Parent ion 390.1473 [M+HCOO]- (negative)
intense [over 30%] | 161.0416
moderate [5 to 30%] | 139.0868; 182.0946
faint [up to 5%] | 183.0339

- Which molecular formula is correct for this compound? C18H20FN3O3
- Main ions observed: 161.0416 C10H6FO-, 139.0868 C7H11N2O-
- Suggested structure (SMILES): NC(=O)CN1CCC(NC(=O)c2ccc(-c3ccc(F)cc3)o2)CC1
- Instrument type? Bruker timsTOF Pro 2
- Energy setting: 40 eV
- CCS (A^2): 194.7
